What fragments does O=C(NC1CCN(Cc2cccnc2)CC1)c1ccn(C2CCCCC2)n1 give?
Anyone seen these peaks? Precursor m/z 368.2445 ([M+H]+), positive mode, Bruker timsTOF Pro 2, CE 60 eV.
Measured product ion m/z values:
TALL (above 30% of base peak): 95.0238,94.0653,92.0494,82.0647
MEDIUM (5-30%): 175.1229,65.0381
SHORT (below 5%): 121.0750,80.0490,67.0537
Ion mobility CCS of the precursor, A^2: 191.3
